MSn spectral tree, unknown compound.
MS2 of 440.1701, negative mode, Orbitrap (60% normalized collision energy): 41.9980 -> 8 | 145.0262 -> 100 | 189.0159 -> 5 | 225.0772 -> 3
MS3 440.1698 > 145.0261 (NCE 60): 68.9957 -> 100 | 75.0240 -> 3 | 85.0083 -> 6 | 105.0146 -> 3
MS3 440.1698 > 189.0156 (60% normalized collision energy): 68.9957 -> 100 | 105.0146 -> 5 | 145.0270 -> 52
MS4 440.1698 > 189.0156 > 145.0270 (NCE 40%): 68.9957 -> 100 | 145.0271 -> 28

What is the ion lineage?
C23H21F3N5O- -(C16H17N5O)-> C7H4F3-
1. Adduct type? [M-H]-
2. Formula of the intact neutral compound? C23H22F3N5O
3. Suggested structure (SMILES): CN1CCN(c2ccc(-c3cccc(NC(=O)c4ccc(C(F)(F)F)cc4)c3)nn2)CC1
